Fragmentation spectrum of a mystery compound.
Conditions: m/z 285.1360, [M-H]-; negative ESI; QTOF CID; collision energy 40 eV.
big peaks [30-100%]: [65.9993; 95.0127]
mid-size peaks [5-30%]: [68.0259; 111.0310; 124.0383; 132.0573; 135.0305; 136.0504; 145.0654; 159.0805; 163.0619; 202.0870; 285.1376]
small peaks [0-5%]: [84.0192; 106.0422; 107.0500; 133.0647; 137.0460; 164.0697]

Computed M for [M-H]-: 285.1360 + 1.0073 = 286.1433
Taking C15H18N4O2 from the 24 candidates at 10 ppm (+1.1 ppm error, RDBE 9).
Formulas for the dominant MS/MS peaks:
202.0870 C12H12NO2-, loss of C3H5N3
163.0619 C7H7N4O-, loss of C8H10O
145.0654 C10H9O-, loss of C5H8N4O
136.0504 C6H6N3O-, loss of C9H11NO
68.0259 C2H2N3-, loss of C13H15NO2
Each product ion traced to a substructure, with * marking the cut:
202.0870 *Oc1ccccc1CC1CCCN1C(*)=O
163.0619 *C1CCCN1C(=O)c1c[nH]nn1
145.0654 *CC(*)Cc1ccccc1OC
68.0259 *c1c[nH]nn1
Best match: COc1ccccc1CC1CCCN1C(=O)c1c[nH]nn1 [C15H18N4O2]
